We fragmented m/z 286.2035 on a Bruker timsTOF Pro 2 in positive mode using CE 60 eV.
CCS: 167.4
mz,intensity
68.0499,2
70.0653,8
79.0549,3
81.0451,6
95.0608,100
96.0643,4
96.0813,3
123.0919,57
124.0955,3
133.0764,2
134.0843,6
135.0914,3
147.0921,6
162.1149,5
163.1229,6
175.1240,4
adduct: [M+H]+
formula: C16H23N5
smiles: C1CC(c2nc3c([nH]2)CCCC3)N(Cc2c[nH]nc2C)C1
